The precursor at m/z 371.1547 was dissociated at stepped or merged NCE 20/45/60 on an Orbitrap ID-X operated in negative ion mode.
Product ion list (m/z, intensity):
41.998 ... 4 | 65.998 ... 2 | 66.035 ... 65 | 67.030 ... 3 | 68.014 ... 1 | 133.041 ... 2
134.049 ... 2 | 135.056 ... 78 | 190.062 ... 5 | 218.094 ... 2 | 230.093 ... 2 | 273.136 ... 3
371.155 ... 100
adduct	[M-H]-
neutral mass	372.1620
precursor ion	C19H23N4O2S-
diagnostic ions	41.998 = cyanate
formula	C19H24N4O2S
rdbe	10
smiles	O=C(NCC1CCN(Cc2cccs2)CC1)c1cc(=O)[nH]c(C2CC2)n1
